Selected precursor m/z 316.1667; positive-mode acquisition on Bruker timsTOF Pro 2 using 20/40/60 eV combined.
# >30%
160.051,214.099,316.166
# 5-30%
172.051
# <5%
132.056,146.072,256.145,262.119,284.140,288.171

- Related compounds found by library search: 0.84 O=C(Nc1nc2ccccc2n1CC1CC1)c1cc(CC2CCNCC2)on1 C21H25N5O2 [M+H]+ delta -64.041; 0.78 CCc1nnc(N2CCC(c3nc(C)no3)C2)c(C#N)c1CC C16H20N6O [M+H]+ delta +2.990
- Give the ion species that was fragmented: [M+H]+
- Chemical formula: C17H21N3O3
- List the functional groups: amide; methoxy; benzene ring; imidazole
- Assigned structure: N(C(=O)C1(OC)CCOC1)c1nc2ccccc2n1CC1CC1
